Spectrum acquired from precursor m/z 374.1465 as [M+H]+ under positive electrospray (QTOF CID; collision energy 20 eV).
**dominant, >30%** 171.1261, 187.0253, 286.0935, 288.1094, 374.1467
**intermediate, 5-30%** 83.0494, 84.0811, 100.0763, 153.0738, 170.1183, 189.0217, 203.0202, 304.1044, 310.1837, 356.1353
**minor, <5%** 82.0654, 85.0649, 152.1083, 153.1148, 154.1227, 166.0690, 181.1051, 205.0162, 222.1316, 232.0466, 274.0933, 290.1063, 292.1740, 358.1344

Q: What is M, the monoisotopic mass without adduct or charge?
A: 373.1382
Q: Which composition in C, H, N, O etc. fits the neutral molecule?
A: C17H27NO4S2
Q: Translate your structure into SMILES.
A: CC1(C)CN(S(=O)(=O)c2ccc(C(C)(C)C)s2)CC2(CCOC2)O1
Q: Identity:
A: 9-[(5-tert-butylthiophen-2-yl)sulfonyl]-7,7-dimethyl-2,6-dioxa-9-azaspiro[4.5]decane
